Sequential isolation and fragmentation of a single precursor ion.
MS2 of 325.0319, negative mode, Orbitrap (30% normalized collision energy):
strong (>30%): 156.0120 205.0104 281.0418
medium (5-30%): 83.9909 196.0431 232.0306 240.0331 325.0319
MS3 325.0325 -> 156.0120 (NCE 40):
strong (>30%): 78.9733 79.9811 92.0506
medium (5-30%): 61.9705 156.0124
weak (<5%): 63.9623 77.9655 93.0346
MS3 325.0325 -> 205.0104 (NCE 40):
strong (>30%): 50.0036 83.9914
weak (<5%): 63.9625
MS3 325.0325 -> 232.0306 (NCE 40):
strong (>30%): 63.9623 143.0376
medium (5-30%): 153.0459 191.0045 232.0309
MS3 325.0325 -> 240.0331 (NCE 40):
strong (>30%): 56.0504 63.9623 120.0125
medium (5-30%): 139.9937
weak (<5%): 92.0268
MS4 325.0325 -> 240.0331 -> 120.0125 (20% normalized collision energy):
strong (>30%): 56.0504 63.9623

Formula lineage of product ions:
C13H13N2O4S2- -(C7H7NO2S)-> C6H6NO2S-
C13H13N2O4S2- -(C7H4O2)-> C6H9N2O2S2-
C13H13N2O4S2- -(C3H3NS)-> C10H10NO4S- -(C7H4O2)-> C3H6NO2S-
ADDUCT: [M-H]-
FORMULA: C13H14N2O4S2
SMILES: CC(C)(NS(=O)(=O)c1cccc(C(=O)O)c1)c1nccs1
